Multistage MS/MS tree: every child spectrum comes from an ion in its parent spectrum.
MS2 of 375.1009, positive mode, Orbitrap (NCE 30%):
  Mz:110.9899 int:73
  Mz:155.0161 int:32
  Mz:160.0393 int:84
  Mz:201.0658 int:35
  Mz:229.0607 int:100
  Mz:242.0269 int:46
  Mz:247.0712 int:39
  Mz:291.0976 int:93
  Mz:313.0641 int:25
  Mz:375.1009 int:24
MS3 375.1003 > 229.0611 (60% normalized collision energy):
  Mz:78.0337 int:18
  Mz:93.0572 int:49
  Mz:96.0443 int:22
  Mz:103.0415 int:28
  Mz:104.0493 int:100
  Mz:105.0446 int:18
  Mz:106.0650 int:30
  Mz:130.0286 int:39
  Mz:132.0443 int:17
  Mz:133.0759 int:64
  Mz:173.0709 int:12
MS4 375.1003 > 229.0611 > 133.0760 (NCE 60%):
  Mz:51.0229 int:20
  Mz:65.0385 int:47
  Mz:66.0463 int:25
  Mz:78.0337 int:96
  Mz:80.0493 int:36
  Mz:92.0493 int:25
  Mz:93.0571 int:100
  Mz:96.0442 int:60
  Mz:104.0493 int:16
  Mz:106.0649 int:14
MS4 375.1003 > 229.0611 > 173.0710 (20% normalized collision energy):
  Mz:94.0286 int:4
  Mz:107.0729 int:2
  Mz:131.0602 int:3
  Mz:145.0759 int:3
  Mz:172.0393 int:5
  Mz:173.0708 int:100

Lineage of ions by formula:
C18H19N2O5S+ -(C6H10O2S)-> C12H9N2O3+ -(C4O3)-> C8H9N2+
C18H19N2O5S+ -(C6H10O2S)-> C12H9N2O3+ -(C2O2)-> C10H9N2O+
adduct	[M+H]+
formula	C18H18N2O5S
smiles	O=C(C1=C(O)C(=O)N(CCOCCO)C1c1ccccn1)c1cccs1
name	4-hydroxy-1-[2-(2-hydroxyethoxy)ethyl]-2-pyridin-2-yl-3-(thiophene-2-carbonyl)-2H-pyrrol-5-one
